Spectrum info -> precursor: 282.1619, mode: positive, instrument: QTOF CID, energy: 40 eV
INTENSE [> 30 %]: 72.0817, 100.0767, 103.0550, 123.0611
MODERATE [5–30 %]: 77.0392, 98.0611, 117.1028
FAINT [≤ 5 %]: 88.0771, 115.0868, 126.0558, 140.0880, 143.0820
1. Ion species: [M+H]+
2. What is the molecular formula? C14H20FN3O2
3. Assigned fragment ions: 123.0611 C8H8F+, 100.0767 C5H10NO+, 72.0817 C4H10N+
4. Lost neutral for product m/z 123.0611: C6H13N3O2
5. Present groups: amide; urea; benzene ring; aryl fluoride
6. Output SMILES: CC(C)(CNC(=O)NCCc1ccc(F)cc1)C(N)=O
